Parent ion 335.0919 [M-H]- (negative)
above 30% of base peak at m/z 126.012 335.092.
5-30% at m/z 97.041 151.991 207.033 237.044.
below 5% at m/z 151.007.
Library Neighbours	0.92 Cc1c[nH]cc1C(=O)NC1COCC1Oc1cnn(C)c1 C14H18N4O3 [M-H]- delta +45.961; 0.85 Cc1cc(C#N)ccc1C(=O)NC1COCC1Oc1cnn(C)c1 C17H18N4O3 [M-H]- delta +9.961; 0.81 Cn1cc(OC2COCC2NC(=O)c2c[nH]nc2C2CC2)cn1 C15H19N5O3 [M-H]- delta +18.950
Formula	C15H17ClN4O3
Precursor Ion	C15H16ClN4O3-
Smiles	Cn1cc(OC2COCC2NC(=O)Cc2ccncc2Cl)cn1
Instrument	Bruker timsTOF Pro 2
Collision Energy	20/40/60 eV combined
Ccs	173.6
